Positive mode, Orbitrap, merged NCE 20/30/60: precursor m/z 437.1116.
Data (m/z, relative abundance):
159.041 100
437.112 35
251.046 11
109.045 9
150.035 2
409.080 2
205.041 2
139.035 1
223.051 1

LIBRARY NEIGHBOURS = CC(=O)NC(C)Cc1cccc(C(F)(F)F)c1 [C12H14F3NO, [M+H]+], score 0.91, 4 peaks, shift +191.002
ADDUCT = [M+H]+
CANDIDATE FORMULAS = C21H16F4N2O4 (-0.7 ppm), C11H22F6N4O3S2 (+1.3 ppm), C18H17F5N2O5 (-3.3 ppm); 149 CHNOPSFCl formulas within 5 ppm
FORMULA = C21H16F4N2O4
SMILES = CCOC(=O)c1nn(-c2ccc(F)cc2)c(=O)cc1OCc1cccc(C(F)(F)F)c1
